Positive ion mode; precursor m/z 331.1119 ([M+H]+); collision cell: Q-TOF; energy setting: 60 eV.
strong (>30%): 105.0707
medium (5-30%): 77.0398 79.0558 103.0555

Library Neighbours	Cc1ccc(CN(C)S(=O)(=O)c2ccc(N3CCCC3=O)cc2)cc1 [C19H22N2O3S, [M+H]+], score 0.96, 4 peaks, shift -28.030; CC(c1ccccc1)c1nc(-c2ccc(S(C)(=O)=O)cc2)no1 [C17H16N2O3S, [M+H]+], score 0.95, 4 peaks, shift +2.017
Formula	C17H18N2O3S
Fragments	105.0707 C8H9+; 103.0555 C8H7+; 77.0398 C6H5+
Diagnostic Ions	77.0398 = phenyl
Groups	sulfonamide; benzene ring
Smiles	Cc1ccccc1CN(C)S(=O)(=O)Cc1noc2ccccc12
